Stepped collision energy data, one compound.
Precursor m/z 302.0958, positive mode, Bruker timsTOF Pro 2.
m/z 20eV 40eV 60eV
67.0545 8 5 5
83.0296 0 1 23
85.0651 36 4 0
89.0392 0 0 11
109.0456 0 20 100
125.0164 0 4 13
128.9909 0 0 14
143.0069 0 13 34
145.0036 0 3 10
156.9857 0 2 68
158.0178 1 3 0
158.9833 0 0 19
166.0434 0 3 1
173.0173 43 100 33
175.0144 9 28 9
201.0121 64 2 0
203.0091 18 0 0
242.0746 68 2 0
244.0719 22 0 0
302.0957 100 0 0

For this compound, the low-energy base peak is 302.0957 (C14H18ClFNO3+) and the high-energy base peak is 109.0456 (C7H6F+).
What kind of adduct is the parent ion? [M+H]+. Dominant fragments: 242.0746 C12H14ClFNO+; 201.0121 C9H7ClFO2+; 173.0173 C8H7ClFO+; 156.9857 C7H3ClFO+; 143.0069 C7H5ClF+; 128.9909 C6H3ClF+; 109.0456 C7H6F+; 85.0651 C5H9O+. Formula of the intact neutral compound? C14H17ClFNO3. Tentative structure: COC(=O)C(NC1CCCOC1)c1ccc(Cl)c(F)c1. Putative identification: methyl 2-(4-chloro-3-fluorophenyl)-2-[(oxan-3-yl)amino]acetate.
